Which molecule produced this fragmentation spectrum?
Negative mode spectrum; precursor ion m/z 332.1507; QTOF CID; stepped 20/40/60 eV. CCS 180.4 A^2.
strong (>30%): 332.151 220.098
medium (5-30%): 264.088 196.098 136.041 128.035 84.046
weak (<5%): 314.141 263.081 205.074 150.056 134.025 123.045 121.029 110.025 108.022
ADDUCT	[M-H]-
FORMULA	C18H23NO5
RDBE	8
SMILES	COc1cccc(CNC(=O)C2CC2C(=O)O)c1OC1CCCC1
